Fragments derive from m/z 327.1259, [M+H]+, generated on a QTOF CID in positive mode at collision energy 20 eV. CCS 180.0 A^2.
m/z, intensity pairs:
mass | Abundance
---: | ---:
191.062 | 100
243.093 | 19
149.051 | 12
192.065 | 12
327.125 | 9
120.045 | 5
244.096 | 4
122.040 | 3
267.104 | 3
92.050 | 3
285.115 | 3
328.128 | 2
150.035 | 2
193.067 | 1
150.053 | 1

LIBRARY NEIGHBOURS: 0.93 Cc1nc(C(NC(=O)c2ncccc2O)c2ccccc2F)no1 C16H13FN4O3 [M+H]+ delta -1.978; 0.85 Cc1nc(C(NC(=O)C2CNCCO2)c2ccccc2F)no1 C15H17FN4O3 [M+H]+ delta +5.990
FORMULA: C17H15FN4O2
PRECURSOR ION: C17H16FN4O2+
FRAGMENTS: 243.093 C14H12FN2O+, 191.062 C10H8FN2O+, 149.051 C8H6FN2+
SMILES: c1(C(=O)NC(c2noc(C)n2)c2ccccc2F)cccc(C)n1
